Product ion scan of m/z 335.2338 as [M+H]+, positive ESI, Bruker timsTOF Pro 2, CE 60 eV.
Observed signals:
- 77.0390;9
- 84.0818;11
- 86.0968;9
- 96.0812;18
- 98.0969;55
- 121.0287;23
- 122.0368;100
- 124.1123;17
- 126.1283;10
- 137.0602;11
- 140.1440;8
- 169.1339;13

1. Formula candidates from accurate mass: C16H31FN2O4 (-0.8 ppm), C17H35O4P (-2.3 ppm), C19H30N2O3 (+2.6 ppm), C14H28F2N6O (-8.2 ppm), C24H30O (-9.4 ppm); 16 CHNOPSFCl formulas within 10 ppm
2. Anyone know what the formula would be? C19H30N2O3
3. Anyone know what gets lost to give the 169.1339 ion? C10H14O2
4. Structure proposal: COc1ccccc1OCCC(=O)NCC1CCCN(C(C)C)C1
